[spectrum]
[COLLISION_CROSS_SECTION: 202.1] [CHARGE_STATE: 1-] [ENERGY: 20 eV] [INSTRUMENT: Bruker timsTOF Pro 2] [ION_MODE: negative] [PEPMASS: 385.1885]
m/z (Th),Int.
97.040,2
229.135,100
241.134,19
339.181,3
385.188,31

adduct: [M+HCOO]-
neutral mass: 340.1899
formula: C19H24N4O2
fragments: 241.134 C15H17N2O-, 229.135 C14H17N2O-
rdbe: 10
smiles: Cc1noc(CCNC(=O)NC2C3CCC2Cc2ccccc2C3)n1
